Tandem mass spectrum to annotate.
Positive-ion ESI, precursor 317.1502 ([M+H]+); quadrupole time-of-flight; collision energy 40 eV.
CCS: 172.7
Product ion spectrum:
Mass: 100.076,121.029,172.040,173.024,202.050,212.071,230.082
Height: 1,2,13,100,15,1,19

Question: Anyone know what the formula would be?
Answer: C17H20N2O4
Question: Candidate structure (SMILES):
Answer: C1COCCN1CCCNC(=O)c1coc2ccccc2c1=O
